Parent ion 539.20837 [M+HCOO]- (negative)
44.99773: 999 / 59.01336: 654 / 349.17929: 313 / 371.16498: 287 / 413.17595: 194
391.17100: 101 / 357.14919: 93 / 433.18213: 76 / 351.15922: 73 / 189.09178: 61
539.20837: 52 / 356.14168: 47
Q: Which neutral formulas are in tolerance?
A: C17H29ClF6N8 (-1.3 ppm), C26H32F2O7 (-2.9 ppm), C19H41Cl2N2O6P (+4.5 ppm), C32H31ClN2O (-4.7 ppm); 152 CHNOPSFCl formulas within 5 ppm
Q: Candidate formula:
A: C26H32F2O7
Q: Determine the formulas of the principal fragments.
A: 351.15922 C22H23O4-; 189.09178 C12H13O2-; 59.01336 C2H3O2-; 44.99773 CHO2-
Q: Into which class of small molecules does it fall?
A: Lipids and lipid-like molecules > Steroids and steroid derivatives > Pregnane steroids
Q: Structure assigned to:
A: Diflorasone diacetate
Q: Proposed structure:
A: CC(=O)OCC(=O)C1(OC(C)=O)C(C)CC2C3CC(F)C4=CC(=O)C=CC4(C)C3(F)C(O)CC21C
Q: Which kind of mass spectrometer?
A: Orbitrap ID-X, MSn scans merged into one pseudo-MS2
Q: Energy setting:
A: merged NCE 20/30/40/60
